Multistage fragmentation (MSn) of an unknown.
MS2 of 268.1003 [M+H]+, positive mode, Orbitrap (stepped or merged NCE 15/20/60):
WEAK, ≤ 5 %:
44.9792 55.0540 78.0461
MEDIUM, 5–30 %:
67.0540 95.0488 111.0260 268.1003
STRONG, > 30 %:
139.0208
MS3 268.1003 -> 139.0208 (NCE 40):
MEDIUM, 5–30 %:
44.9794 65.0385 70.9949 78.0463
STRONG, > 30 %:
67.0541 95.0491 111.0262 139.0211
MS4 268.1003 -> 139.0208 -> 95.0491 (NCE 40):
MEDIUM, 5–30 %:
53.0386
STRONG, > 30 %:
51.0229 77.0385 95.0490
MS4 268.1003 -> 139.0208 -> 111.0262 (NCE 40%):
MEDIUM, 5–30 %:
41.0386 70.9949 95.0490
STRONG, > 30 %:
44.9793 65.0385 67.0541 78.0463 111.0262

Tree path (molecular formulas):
C13H18NO3S+ -(C6H11NO2)-> C7H7OS+ -(CS)-> C6H7O+
C13H18NO3S+ -(C6H11NO2)-> C7H7OS+ -(CO)-> C6H7S+
Formula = C13H17NO3S
Smiles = Cc1cc(C(=O)N(CC(=O)O)CC2CC2)c(C)s1
